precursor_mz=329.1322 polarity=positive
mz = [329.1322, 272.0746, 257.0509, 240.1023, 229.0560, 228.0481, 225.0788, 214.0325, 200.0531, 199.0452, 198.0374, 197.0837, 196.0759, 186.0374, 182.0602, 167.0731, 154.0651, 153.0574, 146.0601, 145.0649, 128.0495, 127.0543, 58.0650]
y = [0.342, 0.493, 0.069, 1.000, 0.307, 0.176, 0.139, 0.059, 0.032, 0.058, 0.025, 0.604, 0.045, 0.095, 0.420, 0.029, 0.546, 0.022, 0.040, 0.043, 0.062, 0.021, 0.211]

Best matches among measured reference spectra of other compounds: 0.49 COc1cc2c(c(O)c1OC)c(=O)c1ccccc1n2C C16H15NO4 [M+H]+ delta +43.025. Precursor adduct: [M+H]+. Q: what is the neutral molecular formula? C18H20N2O2S. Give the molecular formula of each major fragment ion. 272.0746 C15H14NO2S+; 240.1023 C15H14NO2+; 197.0837 C13H11NO+. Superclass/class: Benzoquinolines. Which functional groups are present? methoxy, primary amine, thioether, benzene ring, pyridine. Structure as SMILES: COc1ccc2nc3ccc(OC)cc3c(SCCCN)c2c1. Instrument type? Orbitrap ID-X, MSn scans merged into one pseudo-MS2. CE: NCE 15/20/40/60 merged.
